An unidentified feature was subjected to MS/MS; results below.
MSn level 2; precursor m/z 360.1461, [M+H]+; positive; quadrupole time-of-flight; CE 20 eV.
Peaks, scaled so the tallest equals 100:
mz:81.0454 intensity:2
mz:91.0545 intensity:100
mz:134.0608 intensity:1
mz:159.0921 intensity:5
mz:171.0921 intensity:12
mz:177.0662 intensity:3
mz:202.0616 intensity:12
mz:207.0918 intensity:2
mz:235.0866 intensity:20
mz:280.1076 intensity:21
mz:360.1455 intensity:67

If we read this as [M+H]+, the neutral should be 360.1461 - 1.0073 = 359.1388 Da.
Accurate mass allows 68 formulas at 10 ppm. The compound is C20H17N5O2 (+1.7 ppm, 15 rings plus double bonds).
Taking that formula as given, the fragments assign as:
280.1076 C16H14N3O2+, loss of C4H4N2
202.0616 C10H8N3O2+, loss of C10H10N2
171.0921 C11H11N2+, loss of C9H7N3O2
159.0921 C10H11N2+, loss of C10H7N3O2
91.0545 C7H7+, loss of C13H11N5O2; benzyl/tropylium
Taken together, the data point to N-({4-[(1H-imidazol-1-yl)methyl]phenyl}methyl)-3-(pyridin-2-yl)-1,2-oxazole-5-carboxamide (C20H17N5O2; O=C(NCc1ccc(Cn2ccnc2)cc1)c1cc(-c2ccccn2)no1).
